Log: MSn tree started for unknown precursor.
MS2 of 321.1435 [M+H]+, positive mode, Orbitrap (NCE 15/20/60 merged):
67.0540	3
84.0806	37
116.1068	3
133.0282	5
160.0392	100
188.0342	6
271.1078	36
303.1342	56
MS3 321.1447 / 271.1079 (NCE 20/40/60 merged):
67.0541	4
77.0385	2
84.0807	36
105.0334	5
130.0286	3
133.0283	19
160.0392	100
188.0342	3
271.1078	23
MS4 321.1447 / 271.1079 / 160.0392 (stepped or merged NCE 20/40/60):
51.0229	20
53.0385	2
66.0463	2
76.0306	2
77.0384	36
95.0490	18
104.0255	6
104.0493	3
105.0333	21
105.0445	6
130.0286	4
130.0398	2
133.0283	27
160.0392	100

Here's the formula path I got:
C16H21N2O5+, minus CH6O2 gives C15H15N2O3+, minus C6H9NO gives C9H6NO2+
1. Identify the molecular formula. C16H20N2O5
2. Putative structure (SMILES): COCCC(C)(O)CNC(=O)CN1C(=O)c2ccccc2C1=O
3. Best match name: 2-(1,3-dioxo-2,3-dihydro-1H-isoindol-2-yl)-N-(2-hydroxy-4-methoxy-2-methylbutyl)acetamide
